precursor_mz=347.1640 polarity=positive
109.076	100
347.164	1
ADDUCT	[M+H]+
NEUTRAL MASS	346.1560
FORMULA	C18H23ClN4O
SMILES	Cc1ncc(CN2CC(CC(=O)N(C)C)c3cc(Cl)ccc32)n1C
INSTRUMENT	Bruker timsTOF Pro 2
COLLISION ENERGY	20/40/60 eV combined
CCS	180.8
